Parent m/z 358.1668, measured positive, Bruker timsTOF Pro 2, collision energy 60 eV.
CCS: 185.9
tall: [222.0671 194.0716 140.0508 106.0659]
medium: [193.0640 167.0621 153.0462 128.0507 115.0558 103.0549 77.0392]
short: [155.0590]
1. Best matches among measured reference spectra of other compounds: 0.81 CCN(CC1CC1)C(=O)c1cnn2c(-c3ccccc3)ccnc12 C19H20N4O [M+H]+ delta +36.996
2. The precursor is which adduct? [M+H]+
3. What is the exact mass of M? 357.1590
4. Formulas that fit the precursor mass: C21H19N5O (+1.6 ppm), C17H27NO5S (-4.1 ppm), C13H23F4N5S (-4.2 ppm); 53 CHNOPSFCl formulas within 10 ppm
5. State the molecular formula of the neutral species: C21H19N5O
6. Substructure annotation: amide, benzene ring, pyridine, pyrazole, pyrimidine
7. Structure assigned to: N-methyl-7-phenyl-N-[2-(pyridin-4-yl)ethyl]pyrazolo[1,5-a]pyrimidine-3-carboxamide
8. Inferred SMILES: CN(CCc1ccncc1)C(=O)c1cnn2c(-c3ccccc3)ccnc12
